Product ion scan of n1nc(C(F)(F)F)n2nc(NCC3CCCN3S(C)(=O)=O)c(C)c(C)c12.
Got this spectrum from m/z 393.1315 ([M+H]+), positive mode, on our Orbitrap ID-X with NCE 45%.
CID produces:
{"mzs": [70.0649,83.0728,84.0806,97.0759,108.0112,109.0635,162.0582,176.0927,216.0614,217.0696,230.0650,232.0805,244.0803,245.0882,313.1370,315.1540,393.1311], "intensities": [805,46,362,45,103,37,322,40,48,659,64,367,161,1000,37,181,304]}
